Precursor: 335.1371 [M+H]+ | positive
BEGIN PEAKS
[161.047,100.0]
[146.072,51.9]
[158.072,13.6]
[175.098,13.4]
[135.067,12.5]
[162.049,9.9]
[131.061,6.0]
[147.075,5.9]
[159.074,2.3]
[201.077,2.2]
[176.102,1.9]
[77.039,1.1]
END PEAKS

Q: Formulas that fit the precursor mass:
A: C16H14N8O (+2.3 ppm), C16H22F3O2P (-3.4 ppm), C12H19F5N2O3 (-5.3 ppm); 61 CHNOPSFCl formulas within 10 ppm
Q: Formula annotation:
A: C16H14N8O
Q: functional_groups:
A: urea; benzene ring; pyridine
Q: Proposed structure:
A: c1(CNC(=O)Nc2nc3ccccn3n2)nncn1-c1ccccc1
Q: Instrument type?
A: Bruker timsTOF Pro 2
Q: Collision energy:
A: 40 eV
Q: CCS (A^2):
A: 179.3
